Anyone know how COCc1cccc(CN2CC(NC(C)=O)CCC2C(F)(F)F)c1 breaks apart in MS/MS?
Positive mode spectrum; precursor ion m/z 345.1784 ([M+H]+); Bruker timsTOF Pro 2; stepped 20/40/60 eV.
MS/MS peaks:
77.0388  13.0
79.0545  14.2
103.0545  11.3
105.0701  100.0
135.0807  24.7
313.1529  15.3
345.1793  14.8
Collision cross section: 173.4
